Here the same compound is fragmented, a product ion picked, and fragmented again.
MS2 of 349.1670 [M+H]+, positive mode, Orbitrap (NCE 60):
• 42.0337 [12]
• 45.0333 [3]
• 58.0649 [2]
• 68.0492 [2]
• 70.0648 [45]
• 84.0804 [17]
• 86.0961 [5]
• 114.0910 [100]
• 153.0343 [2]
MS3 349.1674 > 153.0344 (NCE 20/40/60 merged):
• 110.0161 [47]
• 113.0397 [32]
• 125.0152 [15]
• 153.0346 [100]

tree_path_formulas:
C17H22FN4O3+ -(C9H16N4O)-> C8H6FO2+
formula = C17H21FN4O3
smiles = COc1ccc(F)cc1C(=O)Nc1cnn(CCN2CCOCC2)c1
